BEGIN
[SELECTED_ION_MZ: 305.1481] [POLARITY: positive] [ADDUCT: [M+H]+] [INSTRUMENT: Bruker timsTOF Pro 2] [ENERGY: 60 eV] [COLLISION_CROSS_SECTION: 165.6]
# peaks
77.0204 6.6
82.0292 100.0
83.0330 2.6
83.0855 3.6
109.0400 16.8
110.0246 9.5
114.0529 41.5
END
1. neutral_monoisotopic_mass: 304.1399
2. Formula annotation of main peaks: 114.0529 C3H7F3N+, 109.0400 C5H5N2O+, 82.0292 C4H4NO+
3. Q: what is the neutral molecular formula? C14H19F3N2O2
4. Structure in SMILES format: O=C(Cc1ccon1)N(CCC(F)(F)F)C1CCCCC1
